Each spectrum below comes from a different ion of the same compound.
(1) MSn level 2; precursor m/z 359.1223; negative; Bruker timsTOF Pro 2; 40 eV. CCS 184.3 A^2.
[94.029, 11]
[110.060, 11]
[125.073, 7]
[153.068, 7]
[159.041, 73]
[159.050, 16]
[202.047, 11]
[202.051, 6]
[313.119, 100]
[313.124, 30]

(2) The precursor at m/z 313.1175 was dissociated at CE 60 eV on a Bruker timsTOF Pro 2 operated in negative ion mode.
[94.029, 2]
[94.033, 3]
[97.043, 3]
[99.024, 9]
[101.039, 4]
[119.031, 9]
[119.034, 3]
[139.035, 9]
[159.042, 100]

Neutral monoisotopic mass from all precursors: 314.1241 from 359.1223 as [M+HCOO]-, 314.1248 from 313.1175 as [M-H]-.
Chemical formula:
C15H17F3N2O2
Fragment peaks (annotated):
from the [M+HCOO]- precursor, 313.119 C15H16F3N2O2-; 110.060 C6H8NO-; 94.029 C5H4NO-
Common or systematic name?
4-methyl-N-{[(2R)-6-oxopiperidin-2-yl]methyl}-3-(trifluoromethyl)benzamide
Compound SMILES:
Cc1ccc(C(=O)NCC2CCCC(=O)N2)cc1C(F)(F)F
